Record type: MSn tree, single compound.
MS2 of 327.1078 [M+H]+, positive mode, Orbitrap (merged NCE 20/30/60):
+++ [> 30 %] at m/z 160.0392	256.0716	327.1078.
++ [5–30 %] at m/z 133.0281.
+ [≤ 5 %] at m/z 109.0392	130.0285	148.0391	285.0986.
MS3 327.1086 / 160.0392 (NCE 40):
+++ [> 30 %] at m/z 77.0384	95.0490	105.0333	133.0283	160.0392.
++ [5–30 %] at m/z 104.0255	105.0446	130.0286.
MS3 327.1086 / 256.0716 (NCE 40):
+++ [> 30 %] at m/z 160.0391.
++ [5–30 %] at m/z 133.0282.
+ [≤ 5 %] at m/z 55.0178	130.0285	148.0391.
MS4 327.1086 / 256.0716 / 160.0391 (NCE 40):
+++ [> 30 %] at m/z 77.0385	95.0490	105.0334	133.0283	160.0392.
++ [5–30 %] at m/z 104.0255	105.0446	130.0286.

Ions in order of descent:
C16H15N4O4+, minus C7H9N3O2 gives C9H6NO2+
C16H15N4O4+, minus C3H5NO gives C13H10N3O3+, minus C4H4N2O gives C9H6NO2+
1. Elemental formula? C16H14N4O4
2. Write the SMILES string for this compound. CC(=O)N1CC(c2nc(CN3C(=O)c4ccccc4C3=O)no2)C1
3. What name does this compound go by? 2-((5-(1-acetylazetidin-3-yl)-1,2,4-oxadiazol-3-yl)methyl)isoindoline-1,3-dione
